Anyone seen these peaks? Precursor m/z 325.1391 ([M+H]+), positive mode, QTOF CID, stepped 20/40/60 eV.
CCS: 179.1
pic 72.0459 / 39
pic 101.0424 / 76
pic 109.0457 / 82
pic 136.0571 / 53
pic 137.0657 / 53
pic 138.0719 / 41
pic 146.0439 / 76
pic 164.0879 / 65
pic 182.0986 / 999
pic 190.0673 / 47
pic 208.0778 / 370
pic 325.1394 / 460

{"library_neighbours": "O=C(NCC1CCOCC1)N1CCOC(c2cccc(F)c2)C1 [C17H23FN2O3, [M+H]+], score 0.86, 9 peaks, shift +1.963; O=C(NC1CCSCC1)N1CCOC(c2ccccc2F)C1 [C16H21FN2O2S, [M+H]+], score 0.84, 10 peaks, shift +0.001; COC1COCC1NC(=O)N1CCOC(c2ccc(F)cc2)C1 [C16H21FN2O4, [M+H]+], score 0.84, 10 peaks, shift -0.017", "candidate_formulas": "C11H16F4N6O (-1.1 ppm), C16H21FN2O2S (+3.2 ppm), C18H19F3O2 (-5.8 ppm), C15H29ClOS2 (-9.3 ppm); 50 CHNOPSFCl formulas within 10 ppm", "formula": "C16H21FN2O2S", "fragments": "208.0778 C11H11FNO2+, 190.0673 C11H9FNO+, 182.0986 C10H13FNO+, 164.0879 C10H11FN+, 138.0719 C8H9FN+, 136.0571 C8H7FN+, 109.0457 C7H6F+, 101.0424 C5H9S+", "diagnostic_ions": "109.0457 = fluorobenzyl", "rdbe": "7", "smiles": "O=C(NC1CCSCC1)N1CCOC(c2cccc(F)c2)C1"}
